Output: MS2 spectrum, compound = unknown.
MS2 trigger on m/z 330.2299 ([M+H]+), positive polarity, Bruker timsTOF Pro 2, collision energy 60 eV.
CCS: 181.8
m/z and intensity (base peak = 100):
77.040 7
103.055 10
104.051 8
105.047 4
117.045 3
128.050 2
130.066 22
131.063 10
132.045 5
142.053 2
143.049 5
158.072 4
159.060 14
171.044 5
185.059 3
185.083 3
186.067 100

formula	C18H27N5O
groups	amide; tertiary amine; pyridine; pyrazole
smiles	CC(C)CC(CN(C)C)NC(=O)c1cn(C)nc1-c1ccncc1
